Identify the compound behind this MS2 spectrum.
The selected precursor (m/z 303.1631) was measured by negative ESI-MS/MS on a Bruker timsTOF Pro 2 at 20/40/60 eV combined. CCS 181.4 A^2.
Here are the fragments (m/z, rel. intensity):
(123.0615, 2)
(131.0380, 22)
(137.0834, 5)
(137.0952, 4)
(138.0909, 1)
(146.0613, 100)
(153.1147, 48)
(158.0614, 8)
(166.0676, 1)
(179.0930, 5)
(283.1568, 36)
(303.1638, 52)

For [M-H]- the neutral molecule weighs 303.1631 + 1.0073 = 304.1704.
Only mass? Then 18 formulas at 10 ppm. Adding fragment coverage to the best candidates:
C16H21FN4O +1.4 ppm, 100%
C19H20N4 +5.2 ppm, 72%
C16H24N4S -5.9 ppm, 72%
C9H18F2N10 +6.5 ppm, 91%
C16H21FN4O accounts for the largest share of fragment intensity and is selected (+1.4 ppm, RDBE 8).
Assign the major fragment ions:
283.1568 C16H19N4O-, loss of hydrogen fluoride (FH)
179.0930 C8H11N4O-, loss of C8H9F
158.0614 C10H8NO-, loss of C6H12FN3
153.1147 C7H13N4-, loss of C9H7FO
146.0613 C9H8NO-, loss of C7H12FN3
Give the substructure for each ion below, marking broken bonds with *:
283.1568 *c1ccccc1C(C)C(=O)NCc1n[nH]c(C(C)(C)C)n1
179.0930 *C(=O)NCc1n[nH]c(C(C)(C)C)n1
158.0614 *CNC(=O)C(C)c1ccccc1*
153.1147 *NCc1n[nH]c(C(C)(C)C)n1
Hit: N-[(5-tert-butyl-1H-1,2,4-triazol-3-yl)methyl]-2-(2-fluorophenyl)propanamide, C16H21FN4O, CC(C(=O)NCc1n[nH]c(C(C)(C)C)n1)c1ccccc1F
